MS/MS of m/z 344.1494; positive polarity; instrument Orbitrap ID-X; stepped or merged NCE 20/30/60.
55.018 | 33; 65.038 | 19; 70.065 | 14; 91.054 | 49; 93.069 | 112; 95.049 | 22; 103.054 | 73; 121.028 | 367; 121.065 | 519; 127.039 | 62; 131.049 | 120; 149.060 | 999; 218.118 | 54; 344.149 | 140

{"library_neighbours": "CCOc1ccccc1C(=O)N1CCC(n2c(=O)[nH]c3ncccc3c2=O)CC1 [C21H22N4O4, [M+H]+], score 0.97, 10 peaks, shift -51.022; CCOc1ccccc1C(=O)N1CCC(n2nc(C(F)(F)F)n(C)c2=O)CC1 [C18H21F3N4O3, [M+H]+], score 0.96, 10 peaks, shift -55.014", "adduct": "[M+H]+", "formula": "C19H21NO5", "precursor_ion": "C19H22NO5+", "fragments": "218.118 C13H16NO2+; 149.060 C9H9O2+; 131.049 C9H7O+; 127.039 C6H7O3+; 121.065 C8H9O+; 121.028 C7H5O2+; 103.054 C8H7+; 93.069 C7H9+", "groups": "amide, benzene ring, pyrrolidine", "smiles": "CCOc1ccccc1C(=O)N1CCC(Oc2cc(C)oc(=O)c2)C1"}
